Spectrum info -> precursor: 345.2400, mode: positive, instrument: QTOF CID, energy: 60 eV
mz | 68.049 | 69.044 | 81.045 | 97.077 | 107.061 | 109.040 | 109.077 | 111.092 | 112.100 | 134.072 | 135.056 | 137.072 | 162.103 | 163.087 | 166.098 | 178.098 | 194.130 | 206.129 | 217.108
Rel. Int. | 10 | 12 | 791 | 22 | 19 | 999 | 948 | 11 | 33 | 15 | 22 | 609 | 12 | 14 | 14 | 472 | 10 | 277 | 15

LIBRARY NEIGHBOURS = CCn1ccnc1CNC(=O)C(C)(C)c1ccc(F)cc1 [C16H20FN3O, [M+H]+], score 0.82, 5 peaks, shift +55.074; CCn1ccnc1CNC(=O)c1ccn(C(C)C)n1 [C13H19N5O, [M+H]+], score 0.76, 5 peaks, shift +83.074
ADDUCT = [M+H]+
NEUTRAL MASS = 344.2325
CANDIDATE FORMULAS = C18H28N6O (+0.8 ppm), C18H36N2S2 (+2.1 ppm), C23H30F2 (+3.4 ppm); 18 CHNOPSFCl formulas within 10 ppm
FORMULA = C18H28N6O
PRECURSOR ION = C18H29N6O+
GROUPS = amide; tertiary amine; imidazole; pyrazole
SMILES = CCn1ccnc1CN1CCCN(C(=O)c2cc(C)nn2CC)CC1
